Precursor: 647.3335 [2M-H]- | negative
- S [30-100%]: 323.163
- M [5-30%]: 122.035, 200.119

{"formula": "C17H20N6O", "fragments": "323.163 C17H19N6O-; 200.119 C12H14N3-; 122.035 C5H4N3O-", "smiles": "N#Cc1ccccc1N1CCCN(C(=O)NCc2cc[nH]n2)CC1", "instrument": "Bruker timsTOF Pro 2", "collision_energy": "stepped 20/40/60 eV", "ccs": "234.7"}
